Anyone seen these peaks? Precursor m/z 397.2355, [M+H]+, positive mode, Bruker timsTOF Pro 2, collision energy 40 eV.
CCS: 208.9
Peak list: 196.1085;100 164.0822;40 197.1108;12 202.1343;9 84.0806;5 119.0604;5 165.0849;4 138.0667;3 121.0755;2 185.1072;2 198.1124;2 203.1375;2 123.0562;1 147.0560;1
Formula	C21H28N6O2
Name	N-[1-(2-methoxyethyl)-3,5-dimethyl-1H-pyrazol-4-yl]-4-{1H-pyrrolo[2,3-b]pyridin-3-yl}piperidine-1-carboxamide
Smiles	c1[nH]c2ncccc2c1C1CCN(C(=O)Nc2c(C)nn(CCOC)c2C)CC1
